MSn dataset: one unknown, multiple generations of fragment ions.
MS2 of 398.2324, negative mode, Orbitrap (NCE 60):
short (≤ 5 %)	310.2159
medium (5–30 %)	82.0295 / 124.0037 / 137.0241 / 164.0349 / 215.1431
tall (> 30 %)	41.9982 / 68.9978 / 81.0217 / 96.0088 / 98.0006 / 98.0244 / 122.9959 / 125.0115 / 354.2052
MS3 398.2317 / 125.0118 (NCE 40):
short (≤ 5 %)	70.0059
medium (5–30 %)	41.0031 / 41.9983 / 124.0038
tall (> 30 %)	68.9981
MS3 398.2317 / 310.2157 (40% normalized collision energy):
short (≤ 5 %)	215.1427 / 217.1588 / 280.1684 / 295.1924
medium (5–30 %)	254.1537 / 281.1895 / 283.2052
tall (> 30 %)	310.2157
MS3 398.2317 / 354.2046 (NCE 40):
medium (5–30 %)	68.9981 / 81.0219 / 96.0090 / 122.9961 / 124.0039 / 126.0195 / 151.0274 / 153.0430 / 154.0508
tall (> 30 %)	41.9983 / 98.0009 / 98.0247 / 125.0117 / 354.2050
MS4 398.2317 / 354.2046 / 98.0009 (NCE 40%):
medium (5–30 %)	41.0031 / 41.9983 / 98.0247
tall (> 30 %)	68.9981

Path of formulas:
C24H32NO4-, minus C19H29O gives C5H3NO3-
C24H32NO4-, minus C3H4O3 gives C21H28NO-
Question: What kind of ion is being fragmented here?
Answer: [M-H]-
Question: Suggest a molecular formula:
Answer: C24H33NO4
Question: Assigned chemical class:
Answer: Organoheterocyclic compounds > Pyrrolines
Question: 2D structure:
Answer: CC=CC=CC1C=CC2CC(C)CCC2C1(C)C(O)=C1C(=O)NC(C(C)O)C1=O
Question: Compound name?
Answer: Altersetin
